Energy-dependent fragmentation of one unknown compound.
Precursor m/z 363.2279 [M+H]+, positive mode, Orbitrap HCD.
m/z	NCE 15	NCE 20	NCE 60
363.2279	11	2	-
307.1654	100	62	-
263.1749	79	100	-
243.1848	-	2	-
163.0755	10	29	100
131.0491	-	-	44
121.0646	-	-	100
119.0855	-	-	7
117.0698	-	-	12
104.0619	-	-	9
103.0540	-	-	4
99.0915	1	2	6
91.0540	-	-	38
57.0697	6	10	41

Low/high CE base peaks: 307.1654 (C16H23N2O4+) / 121.0646 (C8H9O+).
1. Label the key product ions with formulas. 307.1654 C16H23N2O4+, 263.1749 C15H23N2O2+, 163.0755 C10H11O2+, 131.0491 C9H7O+, 121.0646 C8H9O+, 117.0698 C9H9+, 91.0540 C7H7+, 57.0697 C4H9+
2. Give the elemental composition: C20H30N2O4
3. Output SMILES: COC(=O)Cc1ccc(CN2CCN(C(=O)OC(C)(C)C)C(C)C2)cc1
